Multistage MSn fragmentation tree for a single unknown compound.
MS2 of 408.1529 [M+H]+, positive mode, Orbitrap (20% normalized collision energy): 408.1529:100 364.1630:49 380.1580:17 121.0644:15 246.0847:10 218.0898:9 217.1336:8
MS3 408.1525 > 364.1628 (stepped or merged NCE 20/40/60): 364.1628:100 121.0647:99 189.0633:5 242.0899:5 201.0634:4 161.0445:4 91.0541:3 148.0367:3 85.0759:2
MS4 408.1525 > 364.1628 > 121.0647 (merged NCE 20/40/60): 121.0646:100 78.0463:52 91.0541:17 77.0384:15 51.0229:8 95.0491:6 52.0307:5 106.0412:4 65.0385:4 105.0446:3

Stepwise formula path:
C20H21F3N3O3+ -(CO2)-> C19H21F3N3O+ -(C11H12F3N3)-> C8H9O+
1. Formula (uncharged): C20H20F3N3O3
2. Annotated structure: COc1ccc(CCC(=O)N2CCN(c3ccnc(C(F)(F)F)c3)C(=O)C2)cc1
3. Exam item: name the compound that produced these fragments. 4-[3-(4-Methoxyphenyl)propanoyl]-1-[2-(trifluoromethyl)pyridin-4-yl]piperazin-2-one
